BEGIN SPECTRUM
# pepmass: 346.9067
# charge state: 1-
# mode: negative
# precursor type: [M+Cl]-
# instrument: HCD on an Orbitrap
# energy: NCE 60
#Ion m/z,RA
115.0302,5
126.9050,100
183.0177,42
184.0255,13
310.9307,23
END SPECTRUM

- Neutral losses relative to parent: ClH (hydrogen chloride) to 310.9307
- What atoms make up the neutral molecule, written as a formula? C8H4F3IN2
- Please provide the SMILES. FC(F)(F)c1ccc2c(I)[nH]nc2c1
- Record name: 3-Iodo-6-(trifluoromethyl)-1H-indazole
